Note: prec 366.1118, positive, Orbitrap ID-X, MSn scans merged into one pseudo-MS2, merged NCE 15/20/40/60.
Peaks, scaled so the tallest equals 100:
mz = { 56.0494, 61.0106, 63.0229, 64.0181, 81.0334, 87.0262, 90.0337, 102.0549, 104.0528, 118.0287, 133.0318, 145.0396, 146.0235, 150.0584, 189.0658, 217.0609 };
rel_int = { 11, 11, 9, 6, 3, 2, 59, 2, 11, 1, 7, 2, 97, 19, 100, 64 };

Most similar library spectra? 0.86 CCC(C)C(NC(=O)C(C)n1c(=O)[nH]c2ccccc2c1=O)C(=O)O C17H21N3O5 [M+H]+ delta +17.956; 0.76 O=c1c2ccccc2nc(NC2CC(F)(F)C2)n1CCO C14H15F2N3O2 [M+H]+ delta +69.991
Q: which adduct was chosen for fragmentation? [M+H]+
Best-fit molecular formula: C16H19N3O5S
Ring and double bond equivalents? 9
Proper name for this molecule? EiM07-17664
Inferred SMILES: CC(C(=O)NC(CCSC)C(=O)O)n1c(=O)[nH]c2ccccc2c1=O
